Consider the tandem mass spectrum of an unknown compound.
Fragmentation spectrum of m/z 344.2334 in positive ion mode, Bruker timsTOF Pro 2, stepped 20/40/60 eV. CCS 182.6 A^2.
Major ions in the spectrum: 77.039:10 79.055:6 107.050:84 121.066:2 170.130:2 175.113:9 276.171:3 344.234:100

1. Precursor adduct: [M+H]+
2. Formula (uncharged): C20H29N3O2
3. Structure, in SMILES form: O=C1NCCN1C1CCN(Cc2ccccc2OC2CCCC2)CC1
